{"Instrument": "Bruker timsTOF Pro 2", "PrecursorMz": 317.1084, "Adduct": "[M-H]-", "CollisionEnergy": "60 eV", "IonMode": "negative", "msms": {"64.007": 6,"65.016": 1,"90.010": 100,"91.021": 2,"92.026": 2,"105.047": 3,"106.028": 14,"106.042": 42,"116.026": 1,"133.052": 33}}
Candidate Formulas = C23H14N2 (-0.1 ppm), C15H18N4O2S (+2.0 ppm), C9H23ClN4O4S (+8.9 ppm), C8H23N4O5PS (+9.4 ppm); 58 CHNOPSFCl formulas within 10 ppm
Formula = C15H18N4O2S
Fragments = 133.052 C6H5N4-; 105.047 C6H5N2-; 90.010 C4N3-
Smiles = Cc1ccccc1CS(=O)(=O)Nc1nn(C(C)C)cc1C#N
